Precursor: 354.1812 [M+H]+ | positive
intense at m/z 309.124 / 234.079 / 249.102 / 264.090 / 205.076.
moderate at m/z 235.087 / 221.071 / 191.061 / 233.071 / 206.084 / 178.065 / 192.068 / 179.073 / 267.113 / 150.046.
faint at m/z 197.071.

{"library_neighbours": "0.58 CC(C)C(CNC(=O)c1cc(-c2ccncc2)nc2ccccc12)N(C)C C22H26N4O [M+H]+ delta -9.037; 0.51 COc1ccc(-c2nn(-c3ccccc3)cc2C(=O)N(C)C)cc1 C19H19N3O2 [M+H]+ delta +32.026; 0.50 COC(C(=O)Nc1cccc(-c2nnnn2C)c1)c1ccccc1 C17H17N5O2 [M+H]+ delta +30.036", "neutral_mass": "353.1739", "formula": "C20H23N3O3", "neutral_losses": "C2H7N (dimethylamine or ethylamine) to 309.124", "smiles": "COc1cc(-c2cn(C)c(=O)c3cnccc23)cc(OC)c1CN(C)C", "instrument": "Orbitrap ID-X, MSn scans merged into one pseudo-MS2", "collision_energy": "stepped or merged NCE 15/20/40/60"}
